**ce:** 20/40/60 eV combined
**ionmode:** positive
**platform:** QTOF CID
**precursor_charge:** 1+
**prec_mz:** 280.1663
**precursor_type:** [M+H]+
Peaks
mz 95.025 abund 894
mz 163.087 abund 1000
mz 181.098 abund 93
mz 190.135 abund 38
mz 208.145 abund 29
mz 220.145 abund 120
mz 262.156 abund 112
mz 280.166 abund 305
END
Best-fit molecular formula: C14H21N3O3. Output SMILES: CCN(CCC(=O)O)C(=O)c1ccn(C2CCCC2)n1.
